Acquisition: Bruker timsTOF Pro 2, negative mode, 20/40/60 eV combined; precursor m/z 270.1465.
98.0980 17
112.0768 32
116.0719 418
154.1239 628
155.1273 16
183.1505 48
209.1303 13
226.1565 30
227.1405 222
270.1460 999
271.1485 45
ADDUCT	[M-H]-
CANDIDATE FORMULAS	C12H21N3O4 (+2.1 ppm), C15H20F3N (-3.7 ppm), C11H24F2NO2P (+9.2 ppm); 12 CHNOPSFCl formulas within 10 ppm
FORMULA	C12H21N3O4
PRECURSOR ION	C12H20N3O4-
FRAGMENTS	227.1405 C11H19N2O3-, 154.1239 C9H16NO-, 116.0719 C5H10NO2-
SMILES	CC(C)N(CC(=O)O)C(=O)C1CCCN(C(N)=O)C1
NAME	2-[1-(1-carbamoylpiperidin-3-yl)-N-(propan-2-yl)formamido]acetic acid
